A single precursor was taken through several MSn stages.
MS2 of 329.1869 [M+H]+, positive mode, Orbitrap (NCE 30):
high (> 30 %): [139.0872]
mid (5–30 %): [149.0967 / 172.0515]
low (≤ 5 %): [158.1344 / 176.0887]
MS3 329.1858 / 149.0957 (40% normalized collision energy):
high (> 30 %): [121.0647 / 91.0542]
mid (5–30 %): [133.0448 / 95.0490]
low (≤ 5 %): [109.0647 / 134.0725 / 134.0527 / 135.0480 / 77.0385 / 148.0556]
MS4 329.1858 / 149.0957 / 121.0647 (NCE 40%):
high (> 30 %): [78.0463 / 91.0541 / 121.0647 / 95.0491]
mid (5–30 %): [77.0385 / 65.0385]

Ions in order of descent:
C19H25N2O3+, minus C9H12N2O2 gives C10H13O+, minus C2H4 gives C8H9O+
Give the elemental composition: C19H24N2O3. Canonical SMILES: CCC(CC(=O)Nc1c(C)ccn(C)c1=O)c1ccc(OC)cc1.
